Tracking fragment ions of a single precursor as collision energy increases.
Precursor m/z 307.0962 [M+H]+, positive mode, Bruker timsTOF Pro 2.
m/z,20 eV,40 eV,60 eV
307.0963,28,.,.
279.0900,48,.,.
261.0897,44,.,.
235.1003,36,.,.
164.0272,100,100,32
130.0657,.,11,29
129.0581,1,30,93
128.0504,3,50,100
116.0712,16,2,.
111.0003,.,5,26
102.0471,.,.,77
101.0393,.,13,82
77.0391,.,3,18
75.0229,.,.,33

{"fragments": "261.0897 C13H14ClN4+; 116.0712 C5H10NO2+; 111.0003 C6H4Cl+; 77.0391 C6H5+; 75.0229 C6H3+", "formula": "C14H15ClN4O2", "smiles": "O=C(O)C1CCCN1Cc1cn(-c2ccc(Cl)cc2)nn1", "name": "1-{[1-(4-chlorophenyl)-1H-1,2,3-triazol-4-yl]methyl}pyrrolidine-2-carboxylic acid"}
